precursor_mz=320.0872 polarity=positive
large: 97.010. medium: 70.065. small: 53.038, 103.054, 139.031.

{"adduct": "[M+H]+", "candidate_formulas": "C17H18ClNOS (+0.5 ppm), C15H11F6N (+1.1 ppm), C9H16F3N3O4S (-4.5 ppm); 29 CHNOPSFCl formulas within 5 ppm", "formula": "C17H18ClNOS", "smiles": "O=C(CCc1cccc(Cl)c1)N(Cc1ccsc1)C1CC1", "instrument": "Orbitrap ID-X", "collision_energy": "NCE 60%"}
